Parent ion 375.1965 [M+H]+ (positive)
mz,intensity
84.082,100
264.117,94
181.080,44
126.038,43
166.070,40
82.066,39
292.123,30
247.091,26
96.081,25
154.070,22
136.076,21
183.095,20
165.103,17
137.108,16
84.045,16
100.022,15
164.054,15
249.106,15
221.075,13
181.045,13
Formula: C18H26N6OS
Fragments: 181.080 C9H13N2S+; 126.038 C6H8NS+; 84.082 C5H10N+
Groups: amide, secondary amine, piperidine, thiazole
Smiles: Cc1csc(C2CCCN(C(=O)c3nnn(C4CCNCC4)c3C)C2)n1
Instrument: Bruker timsTOF Pro 2
Collision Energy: 40 eV
Ccs: 192.2
